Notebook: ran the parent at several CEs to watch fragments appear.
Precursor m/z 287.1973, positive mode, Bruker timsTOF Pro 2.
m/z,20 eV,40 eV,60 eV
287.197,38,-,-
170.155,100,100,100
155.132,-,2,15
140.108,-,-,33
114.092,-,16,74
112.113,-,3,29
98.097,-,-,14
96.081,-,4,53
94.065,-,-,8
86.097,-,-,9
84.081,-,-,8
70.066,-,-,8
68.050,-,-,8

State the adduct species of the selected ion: [M+H]+. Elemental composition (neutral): C14H26N2O4. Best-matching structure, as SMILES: CC1CN(C(C(=O)NCCC(=O)O)C(C)C)CC(C)O1.
